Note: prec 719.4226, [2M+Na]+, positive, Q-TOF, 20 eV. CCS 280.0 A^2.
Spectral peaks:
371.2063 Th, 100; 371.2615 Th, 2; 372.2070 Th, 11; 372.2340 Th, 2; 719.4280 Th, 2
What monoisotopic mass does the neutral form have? 348.2161. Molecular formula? C18H28N4O3.
